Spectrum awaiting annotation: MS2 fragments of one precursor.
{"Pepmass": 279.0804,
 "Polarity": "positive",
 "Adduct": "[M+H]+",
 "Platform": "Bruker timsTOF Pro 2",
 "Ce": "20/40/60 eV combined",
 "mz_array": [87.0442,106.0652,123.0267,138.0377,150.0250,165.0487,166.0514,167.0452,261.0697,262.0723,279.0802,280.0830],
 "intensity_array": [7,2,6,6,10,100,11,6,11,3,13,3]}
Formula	C13H14N2O3S
Groups	carboxylic acid; amide; benzene ring; thiazole
Smiles	C(CCC(=O)Nc1nc2ccc(C)cc2s1)C(=O)O
